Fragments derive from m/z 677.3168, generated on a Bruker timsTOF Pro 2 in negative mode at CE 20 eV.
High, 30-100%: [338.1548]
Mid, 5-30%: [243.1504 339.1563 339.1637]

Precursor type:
[2M-H]-
Label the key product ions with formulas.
243.1504 C15H19N2O-
Give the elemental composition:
C16H25N3O3S
Note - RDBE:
6
Tentative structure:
C1CCC(NC(=O)NCc2ccc(CS(=O)(=O)NC)cc2)CC1
